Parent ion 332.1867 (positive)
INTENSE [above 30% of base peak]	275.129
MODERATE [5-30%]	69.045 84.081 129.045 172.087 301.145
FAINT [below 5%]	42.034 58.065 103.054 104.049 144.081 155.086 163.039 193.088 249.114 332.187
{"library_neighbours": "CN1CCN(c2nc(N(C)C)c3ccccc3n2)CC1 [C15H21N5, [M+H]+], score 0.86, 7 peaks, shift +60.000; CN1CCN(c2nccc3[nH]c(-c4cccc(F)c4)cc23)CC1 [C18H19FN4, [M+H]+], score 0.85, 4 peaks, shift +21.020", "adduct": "[M+H]+", "candidate_formulas": "C14H28F3NO2S (+0.4 ppm), C20H21N5 (-0.8 ppm), C10H27FN5O4P (+2.9 ppm); 14 CHNOPSFCl formulas within 5 ppm", "formula": "C20H21N5", "fragments": "301.145 C19H17N4+; 275.129 C17H15N4+; 84.081 C5H10N+", "neutral_losses": "CH5N (methylamine) to 301.145", "smiles": "CN1CCN(c2nnc(-c3ccccc3)c(-c3ccccc3)n2)CC1", "instrument": "Orbitrap ID-X", "collision_energy": "NCE 45%"}
